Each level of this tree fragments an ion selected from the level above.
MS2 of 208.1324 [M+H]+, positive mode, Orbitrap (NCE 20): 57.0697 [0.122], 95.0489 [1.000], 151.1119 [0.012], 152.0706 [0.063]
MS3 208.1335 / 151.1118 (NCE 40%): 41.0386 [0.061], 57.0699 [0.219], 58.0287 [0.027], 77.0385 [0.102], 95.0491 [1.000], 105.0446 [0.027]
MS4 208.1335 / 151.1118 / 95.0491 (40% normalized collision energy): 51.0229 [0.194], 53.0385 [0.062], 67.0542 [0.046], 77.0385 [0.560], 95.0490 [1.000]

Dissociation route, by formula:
C12H18NO2+, minus C2H3NO gives C10H15O+, minus C4H8 gives C6H7O+
Question: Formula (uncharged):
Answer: C12H17NO2
Question: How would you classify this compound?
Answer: Phenyl methylcarbamates
Question: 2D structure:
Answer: CCC(C)c1ccccc1OC(=O)NC
Question: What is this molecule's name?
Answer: Fenobucarb
